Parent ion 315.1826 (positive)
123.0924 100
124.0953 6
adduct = [M+H]+
candidate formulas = C17H22N4O2 (+3.3 ppm), C13H27FO7 (+4.0 ppm), C12H23ClN8 (+6.1 ppm), C16H26O6 (+7.6 ppm); 27 CHNOPSFCl formulas within 10 ppm
formula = C17H22N4O2
smiles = N(Cc1cn(C)nc1CC)c1nc2cc(CCOC)ccc2o1
instrument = Bruker timsTOF Pro 2
collision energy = 20 eV
ccs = 179.0
